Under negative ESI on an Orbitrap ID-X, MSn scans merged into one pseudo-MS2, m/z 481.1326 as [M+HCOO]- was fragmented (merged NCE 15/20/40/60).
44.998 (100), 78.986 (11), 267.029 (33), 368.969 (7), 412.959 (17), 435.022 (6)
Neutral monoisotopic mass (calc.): 436.1336
Predicted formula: C20H25ClN4O3S
Anyone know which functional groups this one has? amide; sulfone; pyridine; piperazine; aryl chloride
What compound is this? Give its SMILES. Cc1cnc(-c2cc(N3CCN(C(=O)CCS(C)(=O)=O)CC3)ncc2Cl)c(C)c1
